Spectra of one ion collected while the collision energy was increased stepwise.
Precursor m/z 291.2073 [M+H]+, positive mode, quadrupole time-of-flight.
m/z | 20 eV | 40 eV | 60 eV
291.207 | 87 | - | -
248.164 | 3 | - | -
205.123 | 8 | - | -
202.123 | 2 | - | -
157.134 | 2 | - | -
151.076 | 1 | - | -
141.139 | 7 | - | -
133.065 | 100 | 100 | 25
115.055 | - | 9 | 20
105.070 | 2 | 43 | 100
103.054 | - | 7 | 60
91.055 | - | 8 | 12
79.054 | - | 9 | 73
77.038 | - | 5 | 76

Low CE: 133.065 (C9H9O+) most intense. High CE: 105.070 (C8H9+) most intense.
{"fragments": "133.065 C9H9O+, 115.055 C9H7+, 105.070 C8H9+, 103.054 C8H7+, 91.055 C7H7+, 79.054 C6H7+, 77.038 C6H5+", "formula": "C17H26N2O2", "smiles": "OCC(CC)N1CCN(C(=O)c2ccccc2CC)CC1"}
